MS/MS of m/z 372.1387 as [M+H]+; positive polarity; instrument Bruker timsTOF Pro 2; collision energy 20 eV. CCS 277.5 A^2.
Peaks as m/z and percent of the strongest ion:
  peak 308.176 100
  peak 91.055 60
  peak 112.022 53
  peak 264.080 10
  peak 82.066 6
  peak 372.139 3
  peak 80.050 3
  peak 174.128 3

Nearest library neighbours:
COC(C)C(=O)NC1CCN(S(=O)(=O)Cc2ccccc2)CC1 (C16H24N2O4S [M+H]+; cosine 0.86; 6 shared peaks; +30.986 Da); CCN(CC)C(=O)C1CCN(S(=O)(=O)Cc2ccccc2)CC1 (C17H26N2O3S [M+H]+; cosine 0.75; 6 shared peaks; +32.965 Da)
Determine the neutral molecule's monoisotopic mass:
371.1304
Which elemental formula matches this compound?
C19H21N3O3S
Interpreted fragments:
264.080 C12H14N3O2S+, 112.022 C5H6NS+, 91.055 C7H7+, 82.066 C5H8N+, 80.050 C5H6N+
Suggested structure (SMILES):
c1ccc2[nH]c(=O)n(C3CCN(S(=O)(=O)Cc4ccccc4)CC3)c2c1
